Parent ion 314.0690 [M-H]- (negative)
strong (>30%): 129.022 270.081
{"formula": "C16H14ClN3O2", "fragments": "270.081 C15H13ClN3-, 129.022 C5H6ClN2-", "rdbe": "11", "groups": "carboxylic acid, benzene ring, pyridine, pyrazole, aryl chloride", "smiles": "Cc1nn(Cc2cc(C(=O)O)c3ccccc3n2)c(C)c1Cl", "instrument": "Bruker timsTOF Pro 2", "collision_energy": "20/40/60 eV combined", "ccs": "191.5"}
